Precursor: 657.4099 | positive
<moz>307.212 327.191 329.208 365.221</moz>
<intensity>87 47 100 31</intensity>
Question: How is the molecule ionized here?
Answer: [2M+H]+
Question: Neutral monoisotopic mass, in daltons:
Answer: 328.2012
Question: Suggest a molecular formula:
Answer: C17H24N6O
Question: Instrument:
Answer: Bruker timsTOF Pro 2
Question: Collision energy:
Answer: 20 eV
Question: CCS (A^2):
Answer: 250.6
